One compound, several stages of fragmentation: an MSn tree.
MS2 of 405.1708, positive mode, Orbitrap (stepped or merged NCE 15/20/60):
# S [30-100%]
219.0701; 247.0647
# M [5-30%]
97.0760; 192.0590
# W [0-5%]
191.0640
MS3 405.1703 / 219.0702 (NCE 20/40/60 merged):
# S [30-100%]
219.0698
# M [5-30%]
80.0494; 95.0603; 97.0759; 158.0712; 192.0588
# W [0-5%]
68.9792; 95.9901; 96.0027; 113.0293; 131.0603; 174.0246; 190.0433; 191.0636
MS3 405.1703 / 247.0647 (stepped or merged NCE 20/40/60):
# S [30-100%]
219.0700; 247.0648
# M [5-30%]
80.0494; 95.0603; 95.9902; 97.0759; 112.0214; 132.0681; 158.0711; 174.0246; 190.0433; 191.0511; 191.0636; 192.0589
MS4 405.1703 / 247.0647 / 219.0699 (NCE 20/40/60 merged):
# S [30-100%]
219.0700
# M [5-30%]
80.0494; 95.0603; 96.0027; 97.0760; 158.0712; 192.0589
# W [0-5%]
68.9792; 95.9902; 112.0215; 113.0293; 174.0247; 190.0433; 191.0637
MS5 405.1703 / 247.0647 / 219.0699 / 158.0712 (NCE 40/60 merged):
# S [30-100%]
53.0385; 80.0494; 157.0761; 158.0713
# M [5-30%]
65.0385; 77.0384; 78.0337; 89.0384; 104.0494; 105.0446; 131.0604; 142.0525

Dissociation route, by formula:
C18H25N6O3S+, minus C8H14N2O3 gives C10H11N4S+
C18H25N6O3S+, minus C7H14N2O2 gives C11H11N4OS+, minus CO gives C10H11N4S+, minus CH3NS gives C9H8N3+
1. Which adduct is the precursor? [M+H]+
2. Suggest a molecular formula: C18H24N6O3S
3. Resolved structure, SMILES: CCOC(=O)N1CCN(C(=O)CSc2ccc(-n3nc(C)cc3C)nn2)CC1
